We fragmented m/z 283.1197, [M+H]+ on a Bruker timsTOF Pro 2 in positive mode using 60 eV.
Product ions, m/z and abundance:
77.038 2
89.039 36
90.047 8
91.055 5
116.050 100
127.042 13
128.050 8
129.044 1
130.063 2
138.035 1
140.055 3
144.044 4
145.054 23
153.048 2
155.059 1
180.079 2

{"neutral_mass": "282.1117", "fragments": "144.044 C9H6NO+, 128.050 C9H6N+, 127.042 C9H5N+, 116.050 C8H6N+", "formula": "C15H14N4O2", "smiles": "CCn1cc(NC(=O)c2cc(O)nc3ccccc23)cn1", "name": "N-(1-ethyl-1H-pyrazol-4-yl)-2-hydroxyquinoline-4-carboxamide"}
